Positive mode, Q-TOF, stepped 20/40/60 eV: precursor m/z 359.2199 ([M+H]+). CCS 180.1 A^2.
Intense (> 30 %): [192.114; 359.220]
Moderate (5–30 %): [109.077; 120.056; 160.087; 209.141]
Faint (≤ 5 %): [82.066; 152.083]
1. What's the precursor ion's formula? C18H27N6O2+
2. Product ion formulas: 192.114 C10H14N3O+, 160.087 C9H10N3+, 109.077 C6H9N2+
3. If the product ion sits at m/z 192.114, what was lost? C8H13N3O
4. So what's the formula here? C18H26N6O2
5. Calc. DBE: 9
6. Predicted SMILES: COC1CC(CNC(=O)CCc2cnn(C)c2C)N(c2ccncn2)C1
